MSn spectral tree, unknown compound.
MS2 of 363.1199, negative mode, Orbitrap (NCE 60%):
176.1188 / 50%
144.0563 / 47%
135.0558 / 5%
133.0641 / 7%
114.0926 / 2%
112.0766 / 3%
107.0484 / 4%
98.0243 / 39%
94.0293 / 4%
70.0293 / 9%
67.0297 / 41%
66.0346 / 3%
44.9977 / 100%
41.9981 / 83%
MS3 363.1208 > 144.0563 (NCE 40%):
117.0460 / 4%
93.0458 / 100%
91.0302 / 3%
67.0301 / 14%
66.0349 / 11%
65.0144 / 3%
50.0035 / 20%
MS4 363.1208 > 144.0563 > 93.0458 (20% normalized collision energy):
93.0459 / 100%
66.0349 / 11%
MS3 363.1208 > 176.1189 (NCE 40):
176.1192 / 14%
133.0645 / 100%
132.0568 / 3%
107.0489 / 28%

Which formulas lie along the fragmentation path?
C18H15N6O3- -(C10H9N3O3)-> C8H6N3- -(C3HN)-> C5H5N2-
ADDUCT: [M-H]-
FORMULA: C18H16N6O3
SMILES: O=C(CCc1nc(-c2ccco2)no1)NCc1ccnc(-n2ccnc2)c1
